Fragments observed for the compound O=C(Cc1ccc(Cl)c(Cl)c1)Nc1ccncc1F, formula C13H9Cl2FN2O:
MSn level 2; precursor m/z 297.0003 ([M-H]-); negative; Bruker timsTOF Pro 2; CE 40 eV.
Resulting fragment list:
m/z       int
-------------------
91.028    38
103.028   27
111.036   322
158.977   999
180.014   20
183.972   45
184.956   342
276.993   71
Collision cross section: 164.5
